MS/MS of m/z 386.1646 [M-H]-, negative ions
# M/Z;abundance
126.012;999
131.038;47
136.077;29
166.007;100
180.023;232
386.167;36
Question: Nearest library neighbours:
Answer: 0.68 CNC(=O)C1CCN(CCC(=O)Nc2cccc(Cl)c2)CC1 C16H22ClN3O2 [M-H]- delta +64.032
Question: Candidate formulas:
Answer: C21H26ClN3O2 (+1.3 ppm), C27H21N3 (-4.3 ppm), C14H25N7O4S (+7.8 ppm); 79 CHNOPSFCl formulas within 10 ppm
Question: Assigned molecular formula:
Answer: C21H26ClN3O2
Question: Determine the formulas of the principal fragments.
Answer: 180.023 C9H7ClNO-, 166.007 C8H5ClNO-, 126.012 C6H5ClN-
Question: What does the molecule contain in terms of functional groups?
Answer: amide, tertiary amine, aniline nitrogen, benzene ring, morpholine, aryl chloride
Question: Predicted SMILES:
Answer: CN(CCC(=O)Nc1cccc(Cl)c1)Cc1ccccc1N1CCOCC1
Question: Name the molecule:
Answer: N-(3-chlorophenyl)-3-[methyl({[2-(morpholin-4-yl)phenyl]methyl})amino]propanamide
Question: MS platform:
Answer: Bruker timsTOF Pro 2
Question: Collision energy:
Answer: 40 eV
Question: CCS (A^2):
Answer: 193.0
